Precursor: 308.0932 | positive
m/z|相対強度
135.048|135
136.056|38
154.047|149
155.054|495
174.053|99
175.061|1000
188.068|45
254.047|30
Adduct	[M+H]+
Candidate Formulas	C19H9N5 (+0.4 ppm), C13H16F3NO2S (+1.8 ppm), C11H13N7O2S (+2.5 ppm), C16H10FN5O (-3.3 ppm), C10H14F5NO4 (+5.3 ppm); 52 CHNOPSFCl formulas within 10 ppm
Formula	C13H16F3NO2S
Rdbe	5
Smiles	CN(CC1CC1)c1ccc(S(C)(=O)=O)cc1C(F)(F)F
Name	N-(cyclopropylmethyl)-4-methanesulfonyl-N-methyl-2-(trifluoromethyl)aniline
Instrument	Bruker timsTOF Pro 2
Collision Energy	40 eV
Ccs	165.9
